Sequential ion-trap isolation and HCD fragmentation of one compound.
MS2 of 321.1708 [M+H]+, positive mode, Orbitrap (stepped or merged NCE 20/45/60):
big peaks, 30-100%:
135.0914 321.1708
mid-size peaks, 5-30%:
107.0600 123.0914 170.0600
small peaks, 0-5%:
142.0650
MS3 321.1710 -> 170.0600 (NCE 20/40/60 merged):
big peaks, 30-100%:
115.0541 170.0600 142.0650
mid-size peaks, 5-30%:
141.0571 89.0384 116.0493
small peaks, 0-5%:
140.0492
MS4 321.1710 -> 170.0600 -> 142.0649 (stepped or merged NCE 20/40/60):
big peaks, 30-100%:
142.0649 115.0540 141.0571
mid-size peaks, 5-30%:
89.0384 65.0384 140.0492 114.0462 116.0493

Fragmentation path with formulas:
C19H21N4O+ -(C8H13N3)-> C11H8NO+ -(CO)-> C10H8N+
Question: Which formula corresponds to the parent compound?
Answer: C19H20N4O
Question: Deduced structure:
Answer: O=C(NCc1cnn2c1CCCC2)c1ccc(-n2cccc2)cc1
